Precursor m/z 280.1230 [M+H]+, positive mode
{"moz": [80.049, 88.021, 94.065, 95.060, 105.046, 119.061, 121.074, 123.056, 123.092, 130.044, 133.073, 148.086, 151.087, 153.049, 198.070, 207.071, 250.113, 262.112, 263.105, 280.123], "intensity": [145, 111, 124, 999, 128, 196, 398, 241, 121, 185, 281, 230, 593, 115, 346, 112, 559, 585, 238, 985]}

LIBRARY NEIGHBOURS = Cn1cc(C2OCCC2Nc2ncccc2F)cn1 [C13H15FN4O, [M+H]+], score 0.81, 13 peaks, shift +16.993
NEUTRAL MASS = 279.1154
FORMULA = C12H17N5OS
SMILES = CCc1nsc(NC2CCOC2c2cnn(C)c2)n1
INSTRUMENT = Bruker timsTOF Pro 2
COLLISION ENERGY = 20/40/60 eV combined
CCS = 162.4
